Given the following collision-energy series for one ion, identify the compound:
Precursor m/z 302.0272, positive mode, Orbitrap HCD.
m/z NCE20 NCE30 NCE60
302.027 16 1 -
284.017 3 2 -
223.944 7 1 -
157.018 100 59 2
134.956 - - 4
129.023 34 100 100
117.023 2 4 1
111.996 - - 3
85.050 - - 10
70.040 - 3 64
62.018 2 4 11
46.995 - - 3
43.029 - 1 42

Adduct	[M+H]+
Fragments	157.018 C4H5N4OS+; 70.040 C2H4N3+
Formula	C10H9ClFN5OS
Class	Benzenoids > Benzene and substituted derivatives > Anilides
Smiles	C(=O)(CSc1n[nH]c(N)n1)Nc1ccc(F)c(Cl)c1
